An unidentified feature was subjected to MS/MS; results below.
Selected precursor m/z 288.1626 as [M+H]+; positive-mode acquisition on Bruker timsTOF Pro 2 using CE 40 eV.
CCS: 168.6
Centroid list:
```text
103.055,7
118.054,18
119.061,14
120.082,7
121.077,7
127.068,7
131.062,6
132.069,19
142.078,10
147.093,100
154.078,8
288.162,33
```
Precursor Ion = C15H19FN5+
Fragments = 154.078 C7H9FN3+, 147.093 C9H11N2+, 142.078 C6H9FN3+, 120.082 C8H10N+, 119.061 C7H7N2+
Formula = C15H18FN5
Rdbe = 9
Smiles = Cc1nc(C)c(F)c(N2CCC(c3ccncn3)CC2)n1
